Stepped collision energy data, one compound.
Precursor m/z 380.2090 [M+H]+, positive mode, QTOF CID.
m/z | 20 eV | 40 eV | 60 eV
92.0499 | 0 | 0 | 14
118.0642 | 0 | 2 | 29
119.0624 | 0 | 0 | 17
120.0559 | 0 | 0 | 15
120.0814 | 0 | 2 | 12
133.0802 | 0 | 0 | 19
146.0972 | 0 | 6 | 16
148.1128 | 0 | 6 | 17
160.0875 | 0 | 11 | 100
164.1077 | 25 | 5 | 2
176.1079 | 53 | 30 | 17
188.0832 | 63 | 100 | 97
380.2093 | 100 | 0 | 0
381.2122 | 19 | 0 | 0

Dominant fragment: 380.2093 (C21H26N5O2+) at low energy, 160.0875 (C9H10N3+) at high energy.
Which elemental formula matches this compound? C21H25N5O2
Structure, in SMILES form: C1CN(c2ccccc2CNC(=O)c2cc3c(C)nn(C)c3nc2C)CCO1
